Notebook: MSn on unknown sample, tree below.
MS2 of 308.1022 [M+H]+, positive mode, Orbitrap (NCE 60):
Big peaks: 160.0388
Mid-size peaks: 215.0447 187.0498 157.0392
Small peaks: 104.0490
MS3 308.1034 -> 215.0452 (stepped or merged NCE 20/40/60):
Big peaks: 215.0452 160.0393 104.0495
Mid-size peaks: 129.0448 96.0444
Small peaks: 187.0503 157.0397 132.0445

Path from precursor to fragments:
C17H14N3O3+ -(C6H7N)-> C11H7N2O3+
Formula	C17H13N3O3
Smiles	Nc1nc2cc3c(cc2cc1C(=O)Nc1ccccc1)OCO3
